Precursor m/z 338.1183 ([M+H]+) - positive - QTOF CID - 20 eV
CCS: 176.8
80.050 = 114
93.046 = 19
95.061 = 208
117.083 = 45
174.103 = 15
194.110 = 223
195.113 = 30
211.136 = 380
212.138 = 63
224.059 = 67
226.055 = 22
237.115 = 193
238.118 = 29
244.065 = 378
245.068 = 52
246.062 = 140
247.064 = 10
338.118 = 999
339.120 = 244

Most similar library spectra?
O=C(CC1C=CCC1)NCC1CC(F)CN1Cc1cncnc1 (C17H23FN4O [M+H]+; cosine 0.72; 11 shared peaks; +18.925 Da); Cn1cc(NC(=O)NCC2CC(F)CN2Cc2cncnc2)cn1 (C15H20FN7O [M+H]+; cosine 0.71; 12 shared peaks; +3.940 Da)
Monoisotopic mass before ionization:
337.1106
Identify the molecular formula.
C15H17ClFN5O
Assign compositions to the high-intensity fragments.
244.065 C10H12ClFN3O+, 237.115 C11H14FN4O+, 211.136 C10H16FN4+
Assign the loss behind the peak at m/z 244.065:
C5H6N2
What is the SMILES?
N(CC1CC(F)CN1Cc1cncnc1)C(=O)c1cc(Cl)c[nH]1
